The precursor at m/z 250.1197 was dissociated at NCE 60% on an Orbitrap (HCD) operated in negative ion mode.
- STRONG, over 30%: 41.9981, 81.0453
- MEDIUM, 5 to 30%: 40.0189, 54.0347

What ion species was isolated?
[M-H]-
Which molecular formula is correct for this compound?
C12H17N3O3
Fragment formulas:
81.0453 C4H5N2-, 54.0347 C3H4N-, 41.9981 CNO-, 40.0189 C2H2N-
Top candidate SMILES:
Cn1cnc(C(=O)N2CCCC(C)(C(=O)O)C2)c1
